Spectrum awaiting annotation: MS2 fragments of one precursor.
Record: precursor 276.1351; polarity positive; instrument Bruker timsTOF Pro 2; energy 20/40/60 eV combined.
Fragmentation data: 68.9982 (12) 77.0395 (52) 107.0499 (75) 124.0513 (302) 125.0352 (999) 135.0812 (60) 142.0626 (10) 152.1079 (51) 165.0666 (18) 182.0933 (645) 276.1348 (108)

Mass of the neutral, [M+H]+ basis: 276.1351 - 1.0073 = 275.1278 Da
Entry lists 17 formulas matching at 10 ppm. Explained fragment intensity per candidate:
C11H18FN3O4 -1.1 ppm, 99%
C12H22NO4P -3.0 ppm, 100%
C14H17N3O3 +3.0 ppm, 100%
C8H18N7O2P +6.8 ppm, 100%
Tie-break: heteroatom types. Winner C14H17N3O3 (+3.0 ppm, RDBE 8); runner-up C12H22NO4P needs more element kinds.
Interpretation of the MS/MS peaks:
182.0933 C8H12N3O2+, loss of C6H6O
152.1079 C9H14NO+, loss of C5H4N2O2
135.0812 C9H11O+, loss of C5H7N3O2
125.0352 C5H5N2O2+, loss of C9H13NO
124.0513 C5H6N3O+, loss of C9H12O2
107.0499 C7H7O+, loss of C7H11N3O2
77.0395 C6H5+, loss of C8H13N3O3; phenyl
Here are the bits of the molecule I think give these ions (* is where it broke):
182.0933 *CC(C)NC(=O)c1[nH]nc(C)c1O
152.1079 *NC(C)COc1ccccc1
135.0812 *C(C)COc1ccccc1
125.0352 *C(=O)c1[nH]nc(C)c1O
These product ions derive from c1cccc(OCC(C)NC(=O)c2[nH]nc(C)c2O)c1, molecular formula C14H17N3O3.
